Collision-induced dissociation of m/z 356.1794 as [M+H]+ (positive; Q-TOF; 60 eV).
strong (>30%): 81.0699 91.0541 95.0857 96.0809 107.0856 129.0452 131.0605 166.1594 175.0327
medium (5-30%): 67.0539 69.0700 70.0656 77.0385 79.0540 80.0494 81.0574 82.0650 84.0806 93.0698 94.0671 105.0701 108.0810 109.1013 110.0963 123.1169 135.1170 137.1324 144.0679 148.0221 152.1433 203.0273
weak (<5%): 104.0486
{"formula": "C20H25N3OS", "rdbe": "10", "groups": "amide, thioether, benzene ring, pyrrolidine, pyrimidine", "smiles": "c1cccc2c(SCC(=O)N3CC4(C)CC3CC(C)(C)C4)ncnc12"}
